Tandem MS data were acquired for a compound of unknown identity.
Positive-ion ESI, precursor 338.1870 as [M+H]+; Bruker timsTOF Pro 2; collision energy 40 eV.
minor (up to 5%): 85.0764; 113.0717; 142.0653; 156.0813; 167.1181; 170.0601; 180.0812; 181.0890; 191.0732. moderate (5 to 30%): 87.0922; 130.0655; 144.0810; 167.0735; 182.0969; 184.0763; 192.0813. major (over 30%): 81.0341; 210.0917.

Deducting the [M+H]+ adduct from the precursor gives 338.1870 - 1.0073 = 337.1797 Da.
Considering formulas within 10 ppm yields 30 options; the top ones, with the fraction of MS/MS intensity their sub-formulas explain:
C11H25FN7O2P +1.7 ppm, 87%
C20H23N3O2 +2.1 ppm, 99%
C10H21F2N9O2 +3.3 ppm, 81%
C13H20FN9O +6.6 ppm, 98%
Top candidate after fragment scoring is C20H23N3O2 at +2.1 ppm with RDBE 11.
Can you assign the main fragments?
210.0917 C14H12NO+, loss of C6H12N2O
184.0763 C12H10NO+, loss of C8H14N2O
144.0810 C10H10N+, loss of C10H14N2O2
130.0655 C9H8N+, loss of C11H16N2O2; indolylmethyl (quinolinium)
87.0922 C4H11N2+, loss of C16H13NO2
85.0764 C4H9N2+, loss of C16H15NO2
81.0341 C5H5O+, loss of C15H19N3O
So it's O=C(CCc1c[nH]c2ccccc12)N1CCN(Cc2ccco2)CC1, which fits C20H23N3O2.
